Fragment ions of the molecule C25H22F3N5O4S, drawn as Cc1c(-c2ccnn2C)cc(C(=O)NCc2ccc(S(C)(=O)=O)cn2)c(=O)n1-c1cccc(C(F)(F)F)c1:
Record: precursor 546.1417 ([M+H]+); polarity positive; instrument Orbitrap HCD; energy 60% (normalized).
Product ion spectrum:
small [≤ 5 %]: m/z 272.1003	277.0936	289.0815
medium [5–30 %]: m/z 108.0445	118.0651	131.0605	133.0761	145.0762	186.0528	263.0792 [C14H10F3N2+]	292.1059 [C15H13F3N3+]	304.1060 [C16H13F3N3+]	332.1007 [C17H13F3N3O+]	333.0851
large [> 30 %]: m/z 360.0954 [C18H13F3N3O2+]	378.1061
